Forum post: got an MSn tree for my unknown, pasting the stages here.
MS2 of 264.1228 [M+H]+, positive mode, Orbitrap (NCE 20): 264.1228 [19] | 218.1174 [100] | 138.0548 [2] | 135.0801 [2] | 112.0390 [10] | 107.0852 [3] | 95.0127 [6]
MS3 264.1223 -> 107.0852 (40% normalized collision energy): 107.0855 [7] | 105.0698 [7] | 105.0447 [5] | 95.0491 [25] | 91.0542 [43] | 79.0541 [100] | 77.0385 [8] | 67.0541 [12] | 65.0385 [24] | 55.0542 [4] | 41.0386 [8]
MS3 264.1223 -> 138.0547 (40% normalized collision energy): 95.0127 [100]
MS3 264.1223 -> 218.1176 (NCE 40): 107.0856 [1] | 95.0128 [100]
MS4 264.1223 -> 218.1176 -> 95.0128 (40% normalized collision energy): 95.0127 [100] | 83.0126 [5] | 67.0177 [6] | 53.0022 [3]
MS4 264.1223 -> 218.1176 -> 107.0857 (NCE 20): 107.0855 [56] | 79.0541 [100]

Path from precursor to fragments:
C14H18NO4+ -(C6H7NO4)-> C8H11+
C14H18NO4+ -(C7H10O2)-> C7H8NO2+
C14H18NO4+ -(CH2O2)-> C13H16NO2+ -(C8H13N)-> C5H3O2+
C14H18NO4+ -(CH2O2)-> C13H16NO2+ -(C5H5NO2)-> C8H11+
Q: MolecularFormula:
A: C14H17NO4
Q: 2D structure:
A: c1ccoc1C(=O)N1C(C(=O)O)CC2CCCCC21
